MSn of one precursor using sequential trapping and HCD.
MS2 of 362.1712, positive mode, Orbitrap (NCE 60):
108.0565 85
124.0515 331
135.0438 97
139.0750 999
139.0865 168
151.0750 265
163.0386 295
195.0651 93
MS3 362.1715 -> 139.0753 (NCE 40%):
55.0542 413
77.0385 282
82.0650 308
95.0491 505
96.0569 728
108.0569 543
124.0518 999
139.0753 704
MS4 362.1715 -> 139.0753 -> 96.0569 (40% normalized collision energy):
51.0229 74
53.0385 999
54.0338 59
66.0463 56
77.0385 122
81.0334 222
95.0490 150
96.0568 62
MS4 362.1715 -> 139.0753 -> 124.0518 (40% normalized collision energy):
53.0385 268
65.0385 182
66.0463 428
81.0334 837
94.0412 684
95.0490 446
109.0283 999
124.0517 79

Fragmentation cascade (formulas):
C18H24N3O5+ -(C10H13N3O3)-> C8H11O2+ -(C2H3O)-> C6H8O+
C18H24N3O5+ -(C10H13N3O3)-> C8H11O2+ -(CH3)-> C7H8O2+
Q: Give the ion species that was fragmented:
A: [M+H]+
Q: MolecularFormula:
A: C18H23N3O5
Q: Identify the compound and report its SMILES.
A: COc1cc(OC)cc(C(C(=O)O)N2CCCC(c3nc(C)no3)C2)c1
Q: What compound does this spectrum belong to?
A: 2-(3,5-dimethoxyphenyl)-2-[3-(3-methyl-1,2,4-oxadiazol-5-yl)piperidin-1-yl]acetic acid
